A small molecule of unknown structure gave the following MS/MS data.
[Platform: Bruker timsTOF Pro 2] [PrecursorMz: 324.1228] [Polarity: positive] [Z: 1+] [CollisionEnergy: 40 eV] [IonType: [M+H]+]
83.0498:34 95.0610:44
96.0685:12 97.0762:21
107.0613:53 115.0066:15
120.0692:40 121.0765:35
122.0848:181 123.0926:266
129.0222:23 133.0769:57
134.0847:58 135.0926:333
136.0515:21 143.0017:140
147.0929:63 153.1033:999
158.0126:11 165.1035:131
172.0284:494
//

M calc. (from [M+H]+): 324.1228 - 1.0073 = 323.1155 Da
Formula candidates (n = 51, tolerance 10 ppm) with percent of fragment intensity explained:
C9H15F2N7O4 +0.5 ppm, 100%
C14H18ClN5O2 +1.9 ppm, 100%
C13H18N5O3P +2.5 ppm, 100%
C15H13N7O2 +7.6 ppm, 100%
C15H13N7O2 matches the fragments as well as C14H18ClN5O2; still, the formula is C14H18ClN5O2 (+1.9 ppm, RDBE 8).
The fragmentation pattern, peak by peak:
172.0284 C6H7ClN3O+, loss of C8H12N2O
153.1033 C8H13N2O+, loss of C6H6ClN3O
143.0017 C5H4ClN2O+, loss of C9H15N3O
134.0847 C8H10N2+, loss of C6H9ClN3O2
123.0926 C7H11N2+, loss of C7H8ClN3O2
122.0848 C7H10N2+, loss of C7H9ClN3O2
95.0610 C5H7N2+, loss of C9H12ClN3O2
Candidate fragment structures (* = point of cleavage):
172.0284 *CNc1nc(OC)ncc1Cl
153.1033 *C1CCOC1c1nccn1C
143.0017 *c1nc(OC)ncc1Cl
95.0610 *C(*)c1nccn1C
Note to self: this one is O1CCC(CNc2nc(OC)ncc2Cl)C1c1nccn1C, C14H18ClN5O2.
